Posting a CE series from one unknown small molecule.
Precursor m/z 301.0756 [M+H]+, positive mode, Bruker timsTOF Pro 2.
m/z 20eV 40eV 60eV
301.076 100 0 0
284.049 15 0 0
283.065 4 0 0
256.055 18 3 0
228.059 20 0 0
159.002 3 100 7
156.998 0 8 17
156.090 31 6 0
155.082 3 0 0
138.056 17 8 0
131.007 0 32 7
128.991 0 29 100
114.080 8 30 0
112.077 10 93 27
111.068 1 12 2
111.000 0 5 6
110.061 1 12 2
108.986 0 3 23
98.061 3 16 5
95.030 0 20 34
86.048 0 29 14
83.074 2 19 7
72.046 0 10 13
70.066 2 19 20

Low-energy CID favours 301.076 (C13H15ClFN2O3+), whereas high-energy CID favours 128.991 (C6H3ClF+).
Q: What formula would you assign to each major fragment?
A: 284.049 C13H12ClFNO3+, 256.055 C12H12ClFNO2+, 228.059 C11H12ClFNO+, 159.002 C7H5ClFO+, 156.090 C7H12N2O2+, 131.007 C6H5ClF+, 128.991 C6H3ClF+, 114.080 C5H10N2O+
Q: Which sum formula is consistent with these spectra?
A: C13H14ClFN2O3
Q: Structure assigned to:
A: 1-[2-(2-chloro-4-fluorophenoxy)acetyl]pyrrolidine-3-carboxamide
Q: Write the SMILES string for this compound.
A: NC(=O)C1CCN(C(=O)COc2ccc(F)cc2Cl)C1
